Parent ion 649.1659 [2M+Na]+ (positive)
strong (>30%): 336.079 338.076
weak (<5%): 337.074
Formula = C15H17ClFNO3
Instrument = Bruker timsTOF Pro 2
Collision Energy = 20/40/60 eV combined
Ccs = 238.9
